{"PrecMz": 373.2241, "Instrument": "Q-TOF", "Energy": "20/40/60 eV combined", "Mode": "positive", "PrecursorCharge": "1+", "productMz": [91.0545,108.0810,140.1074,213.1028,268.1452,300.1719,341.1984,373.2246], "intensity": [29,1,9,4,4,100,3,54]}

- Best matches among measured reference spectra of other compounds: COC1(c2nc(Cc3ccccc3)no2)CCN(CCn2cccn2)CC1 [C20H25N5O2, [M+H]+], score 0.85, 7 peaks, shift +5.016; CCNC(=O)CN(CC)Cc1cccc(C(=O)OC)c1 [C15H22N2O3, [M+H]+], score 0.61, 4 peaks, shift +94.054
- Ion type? [M+H]+
- So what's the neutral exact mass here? 372.2161
- Formulas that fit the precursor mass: C14H34Cl2N6O (-0.8 ppm), C20H28N4O3 (+1.8 ppm), C16H24N10O (+9.0 ppm); 49 CHNOPSFCl formulas within 10 ppm
- Molecular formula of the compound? C20H28N4O3
- What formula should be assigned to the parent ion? C20H29N4O3+
- Give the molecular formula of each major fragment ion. 300.1719 C17H22N3O2+; 268.1452 C16H18N3O+; 213.1028 C13H13N2O+; 140.1074 C8H14NO+; 91.0545 C7H7+
- Deduced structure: COC1(c2nc(Cc3ccccc3)no2)CCN(C(C)C(=O)N(C)C)CC1
